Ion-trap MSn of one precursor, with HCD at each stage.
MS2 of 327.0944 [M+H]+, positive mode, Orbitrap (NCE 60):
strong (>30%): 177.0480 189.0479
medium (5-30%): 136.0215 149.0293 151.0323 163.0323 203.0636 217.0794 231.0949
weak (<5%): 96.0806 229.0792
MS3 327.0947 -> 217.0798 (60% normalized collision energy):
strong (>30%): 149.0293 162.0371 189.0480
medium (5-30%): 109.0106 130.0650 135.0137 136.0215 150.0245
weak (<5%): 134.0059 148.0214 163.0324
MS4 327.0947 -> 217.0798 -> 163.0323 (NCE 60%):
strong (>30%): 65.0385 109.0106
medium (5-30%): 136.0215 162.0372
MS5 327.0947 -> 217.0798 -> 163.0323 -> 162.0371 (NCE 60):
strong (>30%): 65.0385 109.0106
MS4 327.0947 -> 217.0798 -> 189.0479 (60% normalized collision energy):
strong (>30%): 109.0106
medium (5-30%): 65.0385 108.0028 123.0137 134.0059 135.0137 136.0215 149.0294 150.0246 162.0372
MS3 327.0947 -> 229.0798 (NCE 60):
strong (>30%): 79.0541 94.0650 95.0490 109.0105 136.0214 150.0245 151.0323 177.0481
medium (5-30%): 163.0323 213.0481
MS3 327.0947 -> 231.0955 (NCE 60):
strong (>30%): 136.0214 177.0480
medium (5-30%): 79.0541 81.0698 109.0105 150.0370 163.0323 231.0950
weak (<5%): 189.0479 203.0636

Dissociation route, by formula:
C13H19N4O2S2+ -(CH6N2O2S)-> C12H13N2S+ -(C4H6)-> C8H7N2S+
C13H19N4O2S2+ -(CH6N2O2S)-> C12H13N2S+ -(C2H4)-> C10H9N2S+
C13H19N4O2S2+ -(H6N2O2S)-> C13H13N2S+
C13H19N4O2S2+ -(H4N2O2S)-> C13H15N2S+
Q: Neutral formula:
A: C13H18N4O2S2
Q: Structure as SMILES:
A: NS(=O)(=O)NCC1CCCN(c2nc3ccccc3s2)C1
